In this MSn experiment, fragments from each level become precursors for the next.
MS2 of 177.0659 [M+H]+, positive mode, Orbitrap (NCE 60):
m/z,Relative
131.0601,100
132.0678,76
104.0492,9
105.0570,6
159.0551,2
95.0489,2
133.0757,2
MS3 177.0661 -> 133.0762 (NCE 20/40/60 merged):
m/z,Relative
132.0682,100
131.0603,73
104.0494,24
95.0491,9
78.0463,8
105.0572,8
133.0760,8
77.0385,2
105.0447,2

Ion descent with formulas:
C9H9N2O2+ -(CO2)-> C8H9N2+
Formula	C9H8N2O2
Smiles	OC(=O)Cc1ccc2nc[nH]c2c1
